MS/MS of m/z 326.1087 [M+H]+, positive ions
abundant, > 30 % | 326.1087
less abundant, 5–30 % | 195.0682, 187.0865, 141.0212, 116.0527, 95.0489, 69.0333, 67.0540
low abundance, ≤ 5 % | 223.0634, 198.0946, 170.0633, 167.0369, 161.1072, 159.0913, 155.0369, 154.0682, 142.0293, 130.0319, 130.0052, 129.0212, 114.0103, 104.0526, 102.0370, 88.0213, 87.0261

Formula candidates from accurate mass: C14H20N3O2PS (+0.1 ppm), C15H20ClN3OS (-0.4 ppm), C11H19NO10 (+1.6 ppm), C11H18F2N3O4P (+3.5 ppm), C10H15ClF3N7 (-4.7 ppm); 27 CHNOPSFCl formulas within 5 ppm. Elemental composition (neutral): C15H20ClN3OS. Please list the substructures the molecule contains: amide; thioether; pyridine; piperidine; aryl chloride. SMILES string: O=C(C1CCCN(c2ccncc2Cl)C1)N1CCSCC1. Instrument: Orbitrap ID-X. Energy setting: NCE 20/60 merged.
